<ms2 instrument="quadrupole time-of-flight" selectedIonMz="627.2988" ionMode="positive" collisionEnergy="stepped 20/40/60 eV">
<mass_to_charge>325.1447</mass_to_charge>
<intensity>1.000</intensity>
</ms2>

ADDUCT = [2M+Na]+
FORMULA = C16H19FN4O
